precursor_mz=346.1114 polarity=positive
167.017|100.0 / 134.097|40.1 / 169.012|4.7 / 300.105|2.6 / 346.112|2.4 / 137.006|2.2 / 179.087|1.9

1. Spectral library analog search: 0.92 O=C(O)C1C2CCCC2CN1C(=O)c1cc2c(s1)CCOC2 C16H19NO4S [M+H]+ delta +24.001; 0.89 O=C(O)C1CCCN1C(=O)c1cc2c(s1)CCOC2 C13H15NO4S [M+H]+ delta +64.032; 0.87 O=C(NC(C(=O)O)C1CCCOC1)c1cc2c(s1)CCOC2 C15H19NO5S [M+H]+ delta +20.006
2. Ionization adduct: [M+H]+
3. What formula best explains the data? C18H19NO4S
4. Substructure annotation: carboxylic acid; amide; benzene ring; thiophene
5. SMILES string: CN(C(=O)c1cc2c(s1)CCOC2)C(Cc1ccccc1)C(=O)O
6. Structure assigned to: 2-(N-methyl-1-{4H,6H,7H-thieno[3,2-c]pyran-2-yl}formamido)-3-phenylpropanoic acid
7. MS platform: Bruker timsTOF Pro 2
8. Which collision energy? 20 eV
9. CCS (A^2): 176.8
